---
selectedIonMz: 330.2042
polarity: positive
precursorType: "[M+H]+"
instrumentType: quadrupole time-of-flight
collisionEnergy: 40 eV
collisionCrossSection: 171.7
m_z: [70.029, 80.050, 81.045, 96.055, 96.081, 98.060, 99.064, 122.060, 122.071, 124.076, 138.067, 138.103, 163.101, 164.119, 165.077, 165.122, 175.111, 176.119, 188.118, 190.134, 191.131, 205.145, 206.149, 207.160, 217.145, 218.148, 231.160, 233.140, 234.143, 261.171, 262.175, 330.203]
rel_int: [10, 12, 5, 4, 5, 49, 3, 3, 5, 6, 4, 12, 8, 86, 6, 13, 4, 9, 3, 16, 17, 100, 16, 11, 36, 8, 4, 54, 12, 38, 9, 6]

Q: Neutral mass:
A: 329.1964
Q: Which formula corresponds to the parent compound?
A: C16H23N7O
Q: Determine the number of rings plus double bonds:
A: 9
Q: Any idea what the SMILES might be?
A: CC1c2nnc(C3CCCC3)n2CCN1C(=O)CCn1ccnn1
